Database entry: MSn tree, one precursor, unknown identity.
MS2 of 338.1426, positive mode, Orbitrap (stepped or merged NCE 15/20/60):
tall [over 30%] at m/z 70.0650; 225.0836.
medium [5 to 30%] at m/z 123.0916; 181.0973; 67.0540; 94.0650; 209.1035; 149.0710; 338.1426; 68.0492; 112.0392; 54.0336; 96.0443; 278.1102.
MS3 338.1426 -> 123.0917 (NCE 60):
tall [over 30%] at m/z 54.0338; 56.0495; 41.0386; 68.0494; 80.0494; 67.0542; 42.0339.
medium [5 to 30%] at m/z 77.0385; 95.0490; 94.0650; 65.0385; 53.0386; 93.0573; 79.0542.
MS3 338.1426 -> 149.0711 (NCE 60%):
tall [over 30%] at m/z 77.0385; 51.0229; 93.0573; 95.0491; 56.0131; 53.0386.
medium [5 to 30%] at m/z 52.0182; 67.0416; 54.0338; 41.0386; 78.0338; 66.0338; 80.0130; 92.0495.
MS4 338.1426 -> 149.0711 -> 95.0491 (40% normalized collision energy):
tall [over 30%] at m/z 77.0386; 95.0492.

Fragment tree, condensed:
C15H18F2N5O2+ -(C7H9F2N3O)-> C8H9N2O+ -(C2H2N2)-> C6H7O+
Q: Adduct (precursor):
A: [M+H]+
Q: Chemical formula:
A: C15H17F2N5O2
Q: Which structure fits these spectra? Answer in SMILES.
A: COCc1cn(C2CCN(C(=O)Nc3c(F)cccc3F)C2)nn1
